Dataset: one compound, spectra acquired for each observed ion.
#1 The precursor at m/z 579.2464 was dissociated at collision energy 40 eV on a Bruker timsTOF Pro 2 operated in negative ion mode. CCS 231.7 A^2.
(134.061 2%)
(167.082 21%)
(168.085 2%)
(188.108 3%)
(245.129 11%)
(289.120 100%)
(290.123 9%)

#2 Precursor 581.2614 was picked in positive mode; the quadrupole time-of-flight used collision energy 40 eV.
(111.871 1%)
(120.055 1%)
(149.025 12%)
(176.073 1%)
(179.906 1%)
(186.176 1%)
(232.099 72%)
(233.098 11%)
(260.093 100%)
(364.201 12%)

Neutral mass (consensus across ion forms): 290.1268 from 579.2464 as [2M-H]-, 290.1271 from 581.2614 as [2M+H]+
Question: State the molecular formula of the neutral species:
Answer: C15H18N2O4
Question: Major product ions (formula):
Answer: from the [2M+H]+ precursor, 260.093 C14H14NO4+, 149.025 C8H5O3+
Question: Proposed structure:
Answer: CNC(=O)C1CCCCN1C(=O)c1ccc(C(=O)O)cc1
